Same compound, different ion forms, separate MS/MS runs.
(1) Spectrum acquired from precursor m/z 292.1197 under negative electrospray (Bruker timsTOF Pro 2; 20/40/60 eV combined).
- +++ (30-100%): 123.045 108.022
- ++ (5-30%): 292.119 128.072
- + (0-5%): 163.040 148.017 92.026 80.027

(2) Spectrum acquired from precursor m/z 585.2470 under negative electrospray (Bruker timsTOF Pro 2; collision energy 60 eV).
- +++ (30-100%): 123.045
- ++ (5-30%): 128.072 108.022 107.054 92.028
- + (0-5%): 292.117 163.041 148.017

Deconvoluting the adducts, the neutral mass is 293.1270 from 292.1197 as [M-H]-, 293.1271 from 585.2470 as [2M-H]-.
1. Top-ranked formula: C15H19NO5
2. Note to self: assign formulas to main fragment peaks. from the [2M-H]- precursor, 163.041 C9H7O3-; 128.072 C6H10NO2-; 123.045 C7H7O2-; 108.022 C6H4O2-; 92.028 C6H4O-
3. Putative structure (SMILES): COc1cccc(OCC(=O)N2CCCC2(C)C(=O)O)c1
4. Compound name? 1-[2-(3-methoxyphenoxy)acetyl]-2-methylpyrrolidine-2-carboxylic acid
